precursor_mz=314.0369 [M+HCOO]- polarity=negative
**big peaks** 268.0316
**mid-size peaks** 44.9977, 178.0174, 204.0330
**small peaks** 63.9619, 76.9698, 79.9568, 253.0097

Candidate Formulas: C11H12ClN3OS (-1.0 ppm), C6H9F2N5O3S (-2.7 ppm), C13H13Cl2NO (+4.7 ppm); 15 CHNOPSFCl formulas within 5 ppm
Formula: C11H12ClN3OS
Precursor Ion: C12H13ClN3O3S-
Fragments: 268.0316 C11H11ClN3OS-; 204.0330 C10H7ClN3-; 178.0174 C8H5ClN3-
Smiles: C[S+]([O-])CCNc1ccc2cc(Cl)cnc2n1
Instrument: Orbitrap ID-X
Collision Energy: NCE 20%
